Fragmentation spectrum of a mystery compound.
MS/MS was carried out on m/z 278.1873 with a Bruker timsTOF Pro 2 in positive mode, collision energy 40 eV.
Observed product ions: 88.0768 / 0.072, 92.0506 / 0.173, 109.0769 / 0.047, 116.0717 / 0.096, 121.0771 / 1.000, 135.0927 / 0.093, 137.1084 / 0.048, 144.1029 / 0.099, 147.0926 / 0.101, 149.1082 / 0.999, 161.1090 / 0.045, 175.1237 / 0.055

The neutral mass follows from [M+H]+ as 278.1873 - 1.0073 = 277.1800 Da.
Candidate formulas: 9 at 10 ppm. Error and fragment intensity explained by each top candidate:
C12H24FN3O3 -0.5 ppm, 9%
C13H28NO3P -2.4 ppm, 9%
C14H28ClNO2 -3.0 ppm, 9%
C15H23N3O2 +3.6 ppm, 100%
C8H20FN9O +9.2 ppm, 48%
Peak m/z 144.1029 is consistent with C7H14NO2+, a subformula of C15H23N3O2 but not of C8H20FN9O.
The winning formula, C15H23N3O2, shows a +3.6 ppm deviation and RDBE 6.
Major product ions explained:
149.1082 C9H13N2+, loss of C6H11NO2
147.0926 C9H11N2+, loss of C6H13NO2
144.1029 C7H14NO2+, loss of C8H10N2
121.0771 C7H9N2+, loss of C8H15NO2
92.0506 C6H6N+, loss of C9H18N2O2
These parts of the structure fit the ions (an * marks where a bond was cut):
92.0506 *c1cc(C)ccn1
The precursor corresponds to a C15H23N3O2 species with structure n1ccc(C)cc1N1CCCN(CC(=O)OCC)CC1.
